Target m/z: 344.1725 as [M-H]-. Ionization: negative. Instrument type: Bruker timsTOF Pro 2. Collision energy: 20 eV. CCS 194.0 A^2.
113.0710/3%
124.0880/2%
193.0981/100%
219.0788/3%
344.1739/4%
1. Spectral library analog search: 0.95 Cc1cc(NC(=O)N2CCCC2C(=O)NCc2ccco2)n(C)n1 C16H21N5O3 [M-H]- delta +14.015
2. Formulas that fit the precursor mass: C17H23N5O3 (-0.9 ppm), C11H29Cl2N7O (-3.7 ppm), C17H26ClF2N3 (+4.2 ppm), C17H28FNO3S (+6.9 ppm); 37 CHNOPSFCl formulas within 10 ppm
3. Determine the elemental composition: C17H23N5O3
4. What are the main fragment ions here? 219.0788 C11H11N2O3-; 193.0981 C10H13N2O2-
5. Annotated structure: CCc1cc(NC(=O)N2CCCC2C(=O)NCc2ccco2)n(C)n1
